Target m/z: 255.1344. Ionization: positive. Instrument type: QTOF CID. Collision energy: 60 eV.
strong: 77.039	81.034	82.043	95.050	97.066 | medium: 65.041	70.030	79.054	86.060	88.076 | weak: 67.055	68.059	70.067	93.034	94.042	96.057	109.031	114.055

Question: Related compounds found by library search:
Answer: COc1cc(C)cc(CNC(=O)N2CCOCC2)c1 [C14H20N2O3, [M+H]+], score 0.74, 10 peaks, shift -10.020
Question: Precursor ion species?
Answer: [M+H]+
Question: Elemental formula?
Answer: C12H18N2O4
Question: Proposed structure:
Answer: COCC(NC(=O)N1CCOCC1)c1ccco1
